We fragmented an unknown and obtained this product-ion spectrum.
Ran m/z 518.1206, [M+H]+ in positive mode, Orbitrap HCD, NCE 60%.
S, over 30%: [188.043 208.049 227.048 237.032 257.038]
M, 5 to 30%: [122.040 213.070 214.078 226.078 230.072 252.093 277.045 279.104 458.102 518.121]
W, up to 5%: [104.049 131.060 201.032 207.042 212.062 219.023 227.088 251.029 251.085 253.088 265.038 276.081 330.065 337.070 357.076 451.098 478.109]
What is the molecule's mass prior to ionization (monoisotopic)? 517.1137
Ion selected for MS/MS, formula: C25H15F7N5+
Fragmentation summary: 458.102 C25H12F4N5+, 337.070 C18H8F3N4+, 226.078 C13H9FN3+, 214.078 C12H9FN3+, 212.062 C12H7FN3+
Fragment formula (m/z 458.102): C25H12F4N5+
What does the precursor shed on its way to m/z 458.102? F3H3
Molecular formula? C25H14F7N5
Count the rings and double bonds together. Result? 18
Which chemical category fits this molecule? Diazines / Pyridazines and derivatives
Detected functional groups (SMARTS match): benzene ring; pyridine; imidazole; trifluoromethyl; aryl fluoride
SMILES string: Fc1ccccc1-c1nc2ccn(Cc3ccc(-c4ccc(C(F)(F)F)cc4C(F)(F)F)nn3)cc-2n1
Compound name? Tegobuvir
